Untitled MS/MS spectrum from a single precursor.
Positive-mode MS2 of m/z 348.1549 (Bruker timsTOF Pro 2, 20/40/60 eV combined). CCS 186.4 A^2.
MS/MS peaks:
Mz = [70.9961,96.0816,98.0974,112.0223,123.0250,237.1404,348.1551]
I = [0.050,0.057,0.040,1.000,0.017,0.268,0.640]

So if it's [M+H]+, the molecule itself is 348.1549 - 1.0073 = 347.1476 Da.
Candidates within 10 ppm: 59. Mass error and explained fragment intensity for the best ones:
C18H22FN3OS +2.5 ppm, 100%
C18H25N3S2 -3.9 ppm, 100%
C21H21N3S +5.8 ppm, 100%
Equally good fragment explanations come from C18H22FN3OS and C18H25N3S2. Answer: C18H22FN3OS, with +2.5 ppm error and RDBE 9.
What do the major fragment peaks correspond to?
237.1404 C13H18FN2O+, loss of C5H5NS
98.0974 C6H12N+, loss of C12H11FN2OS
96.0816 C6H10N+, loss of C12H13FN2OS
Which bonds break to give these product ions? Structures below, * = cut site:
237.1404 *N1CCC(NC(=O)c2ccccc2F)C(C)C1
98.0974 *C1CCN(*)CC1C
96.0816 *C1CCN(*)CC1C
Identified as Cc1ncc(CN2CCC(NC(=O)c3ccccc3F)C(C)C2)s1 (molecular formula C18H22FN3OS).
